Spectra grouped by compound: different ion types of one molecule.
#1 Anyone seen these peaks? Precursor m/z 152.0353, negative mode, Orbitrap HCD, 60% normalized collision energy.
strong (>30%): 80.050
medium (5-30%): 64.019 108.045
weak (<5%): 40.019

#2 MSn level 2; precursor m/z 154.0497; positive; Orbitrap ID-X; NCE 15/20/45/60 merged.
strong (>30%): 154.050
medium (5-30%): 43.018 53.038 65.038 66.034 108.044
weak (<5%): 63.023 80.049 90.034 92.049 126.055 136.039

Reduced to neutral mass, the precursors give 153.0426 from 152.0353 as [M-H]-; 153.0424 from 154.0497 as [M+H]+.
Question: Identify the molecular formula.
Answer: C7H7NO3
Question: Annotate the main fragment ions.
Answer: from the [M-H]- precursor, 108.045 C6H6NO-; 80.050 C5H6N-; 64.019 C4H2N-
Question: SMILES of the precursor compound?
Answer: Cc1cc(C(=O)O)cc(=O)[nH]1
